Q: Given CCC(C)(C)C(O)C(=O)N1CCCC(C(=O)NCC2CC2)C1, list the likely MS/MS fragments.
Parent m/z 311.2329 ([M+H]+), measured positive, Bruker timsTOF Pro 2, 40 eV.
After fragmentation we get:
strong (>30%): 84.081 112.076 183.150
medium (5-30%): 83.086 100.076 128.071 154.123 165.139
weak (<5%): 111.081
Collision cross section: 177.5
